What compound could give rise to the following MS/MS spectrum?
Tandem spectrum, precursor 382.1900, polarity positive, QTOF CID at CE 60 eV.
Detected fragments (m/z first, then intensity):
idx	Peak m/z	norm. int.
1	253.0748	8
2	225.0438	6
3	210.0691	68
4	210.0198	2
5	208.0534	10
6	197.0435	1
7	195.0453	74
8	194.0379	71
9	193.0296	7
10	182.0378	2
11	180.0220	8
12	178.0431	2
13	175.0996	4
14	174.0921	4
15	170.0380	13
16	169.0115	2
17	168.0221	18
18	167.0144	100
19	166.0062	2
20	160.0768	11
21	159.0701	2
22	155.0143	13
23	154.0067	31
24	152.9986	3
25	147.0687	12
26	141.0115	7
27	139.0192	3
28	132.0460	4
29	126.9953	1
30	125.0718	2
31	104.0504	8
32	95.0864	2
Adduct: [M+H]+
Neutral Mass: 381.1819
Precursor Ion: C19H29ClN3O3+
Fragments: 210.0691 C11H13ClNO+; 194.0379 C10H9ClNO+; 154.0067 C7H5ClNO+
Formula: C19H28ClN3O3
Rdbe: 7
Smiles: COc1ccc(Cl)cc1N1CCC(NC(=O)NCC2CCOC2(C)C)C1
